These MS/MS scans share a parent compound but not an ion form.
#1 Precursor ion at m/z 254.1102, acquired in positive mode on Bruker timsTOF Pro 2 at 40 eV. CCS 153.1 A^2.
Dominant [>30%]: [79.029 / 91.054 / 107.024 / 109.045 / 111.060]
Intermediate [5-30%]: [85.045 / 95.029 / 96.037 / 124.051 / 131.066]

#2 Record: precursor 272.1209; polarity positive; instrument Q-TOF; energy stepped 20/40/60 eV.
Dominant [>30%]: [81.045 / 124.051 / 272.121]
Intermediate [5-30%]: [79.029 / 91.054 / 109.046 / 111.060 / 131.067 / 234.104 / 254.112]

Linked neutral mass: 271.1135 from 254.1102 as [M+H-H2O]+; 271.1136 from 272.1209 as [M+H]+
Q: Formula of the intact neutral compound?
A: C12H15F2N3O2
Q: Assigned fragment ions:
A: from the [M+H]+ precursor, 254.112 C12H14F2N3O+; 124.051 C5H6N3O+; 111.060 C7H8F+; 81.045 C4H5N2+; 79.029 C4H3N2+
Q: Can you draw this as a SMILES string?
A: O=C(NCC1(O)CCC(F)(F)CC1)c1cnccn1
